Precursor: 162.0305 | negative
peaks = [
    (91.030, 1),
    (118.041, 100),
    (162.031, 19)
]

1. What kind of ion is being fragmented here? [M-H]-
2. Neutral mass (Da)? 163.0382
3. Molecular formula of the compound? C7H5N3O2
4. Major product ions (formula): 118.041 C6H4N3-
5. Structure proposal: O=C(O)c1cnc2nc[nH]c2c1
6. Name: 3H-IMIDAZO[4,5-B]PYRIDINE-6-CARBOXYLIC ACID
7. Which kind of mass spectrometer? Orbitrap ID-X
8. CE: 30% (normalized)
